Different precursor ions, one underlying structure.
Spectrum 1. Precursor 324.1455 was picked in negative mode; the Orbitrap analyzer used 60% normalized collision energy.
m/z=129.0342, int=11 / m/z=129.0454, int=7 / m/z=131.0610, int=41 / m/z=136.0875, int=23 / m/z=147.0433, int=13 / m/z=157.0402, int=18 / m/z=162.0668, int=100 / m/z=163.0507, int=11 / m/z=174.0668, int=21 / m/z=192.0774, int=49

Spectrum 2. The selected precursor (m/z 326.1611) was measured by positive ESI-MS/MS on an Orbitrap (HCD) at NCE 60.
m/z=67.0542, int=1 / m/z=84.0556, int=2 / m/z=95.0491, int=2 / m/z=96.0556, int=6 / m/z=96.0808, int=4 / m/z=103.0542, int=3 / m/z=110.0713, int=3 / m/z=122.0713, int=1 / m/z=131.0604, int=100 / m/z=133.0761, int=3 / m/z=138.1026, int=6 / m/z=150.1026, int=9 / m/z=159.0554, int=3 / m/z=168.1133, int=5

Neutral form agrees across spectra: 325.1528 from 324.1455 as [M-H]-, 325.1538 from 326.1611 as [M+H]+.
formula: C17H19N5O2
fragments: from the [M-H]- precursor, 192.0774 C9H10N3O2-; 174.0668 C9H8N3O-; 162.0668 C8H8N3O-; 136.0875 C7H10N3-; 131.0610 C8H7N2-
smiles: O=C(Cc1ccc2cn[nH]c2c1)Nc1cc(C2CCOCC2)[nH]n1
name: 2-(1H-indazol-6-yl)-N-[5-(oxan-4-yl)-1H-pyrazol-3-yl]acetamide
